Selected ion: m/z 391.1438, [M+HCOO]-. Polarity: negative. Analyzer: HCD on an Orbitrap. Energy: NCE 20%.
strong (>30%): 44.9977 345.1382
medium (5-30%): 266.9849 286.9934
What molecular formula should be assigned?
C17H22N4O2S
